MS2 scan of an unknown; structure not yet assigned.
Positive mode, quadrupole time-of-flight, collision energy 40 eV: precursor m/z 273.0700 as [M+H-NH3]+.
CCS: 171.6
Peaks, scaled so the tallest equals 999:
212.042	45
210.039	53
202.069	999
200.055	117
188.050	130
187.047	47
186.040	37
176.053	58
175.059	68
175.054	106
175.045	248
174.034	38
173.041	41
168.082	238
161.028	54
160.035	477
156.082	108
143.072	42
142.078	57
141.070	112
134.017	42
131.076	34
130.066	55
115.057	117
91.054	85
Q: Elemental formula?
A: C14H15N3O2S
Q: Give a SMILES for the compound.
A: CC(Nc1cccc(-c2ccsc2)c1)C(=O)NC(N)=O
